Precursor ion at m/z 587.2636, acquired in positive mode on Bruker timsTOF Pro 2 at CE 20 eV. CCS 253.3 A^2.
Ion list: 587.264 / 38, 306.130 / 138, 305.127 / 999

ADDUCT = [2M+Na]+
NEUTRAL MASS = 282.1368
FORMULA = C17H18N2O2
FRAGMENTS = 305.127 C17H18N2NaO2+
